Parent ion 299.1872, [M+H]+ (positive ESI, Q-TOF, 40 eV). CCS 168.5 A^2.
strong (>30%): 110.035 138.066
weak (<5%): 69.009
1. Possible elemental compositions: C17H22N4O (+1.9 ppm), C9H26N6O3S (+4.1 ppm), C11H24F2N4O3 (-5.8 ppm), C10H19FN10 (+7.1 ppm), C10H27N4O4P (+9.8 ppm); 18 CHNOPSFCl formulas within 10 ppm
2. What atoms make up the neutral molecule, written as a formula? C17H22N4O
3. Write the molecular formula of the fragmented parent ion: C17H23N4O+
4. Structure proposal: c1ccc2c(c1)CCCCCN2C(=O)c1nn(CC)nc1C
